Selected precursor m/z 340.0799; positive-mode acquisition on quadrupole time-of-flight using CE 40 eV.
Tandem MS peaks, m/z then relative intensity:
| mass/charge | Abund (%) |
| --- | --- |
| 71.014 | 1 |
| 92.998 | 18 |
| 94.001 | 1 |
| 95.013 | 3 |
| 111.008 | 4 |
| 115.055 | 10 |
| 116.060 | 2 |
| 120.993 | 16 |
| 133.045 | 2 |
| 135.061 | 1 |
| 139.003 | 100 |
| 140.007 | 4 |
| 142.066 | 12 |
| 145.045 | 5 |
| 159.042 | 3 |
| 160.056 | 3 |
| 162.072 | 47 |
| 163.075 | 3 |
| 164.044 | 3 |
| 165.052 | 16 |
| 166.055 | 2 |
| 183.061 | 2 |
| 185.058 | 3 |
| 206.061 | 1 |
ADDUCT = [M+H]+
FORMULA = C16H12F3NO4
SMILES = c1(C(F)(F)F)ccccc1C1CC1NC(=O)c1cc(C(=O)O)co1
NAME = 5-({2-[2-(trifluoromethyl)phenyl]cyclopropyl}carbamoyl)furan-3-carboxylic acid
